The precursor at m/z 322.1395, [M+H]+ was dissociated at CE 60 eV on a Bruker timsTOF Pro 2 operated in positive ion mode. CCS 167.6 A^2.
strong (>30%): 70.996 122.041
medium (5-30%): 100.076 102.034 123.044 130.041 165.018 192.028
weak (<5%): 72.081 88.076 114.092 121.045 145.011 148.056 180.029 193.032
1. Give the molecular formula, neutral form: C16H20FN3OS
2. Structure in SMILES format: CN1CCOC(CNCc2csc(-c3ccccc3F)n2)C1
